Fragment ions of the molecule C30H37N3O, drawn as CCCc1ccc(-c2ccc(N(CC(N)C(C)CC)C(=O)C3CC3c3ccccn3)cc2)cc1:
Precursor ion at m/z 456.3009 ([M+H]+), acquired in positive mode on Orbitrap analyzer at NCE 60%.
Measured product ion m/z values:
{"ms2": [[55.054,0.18,"C4H7+"],[83.085,0.05,"C6H11+"],[91.054,0.04,"C7H7+"],[117.057,0.05,"C8H7N+"],[118.065,0.68,"C8H8N+"],[145.076,1.00,"C9H9N2+"],[146.060,0.17,"C9H8NO+"],[224.144,0.36,"C16H18N+"],[238.159,0.06,"C17H20N+"],[245.165,0.02,"C15H21N2O+"]]}
